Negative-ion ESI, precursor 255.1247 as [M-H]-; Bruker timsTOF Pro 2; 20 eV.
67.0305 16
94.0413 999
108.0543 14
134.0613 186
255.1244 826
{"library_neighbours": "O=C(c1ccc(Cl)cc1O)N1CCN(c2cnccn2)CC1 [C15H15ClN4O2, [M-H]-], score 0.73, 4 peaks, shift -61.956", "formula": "C14H16N4O", "smiles": "c1(C)ccccc1C(=O)NCCNc1cnccn1"}
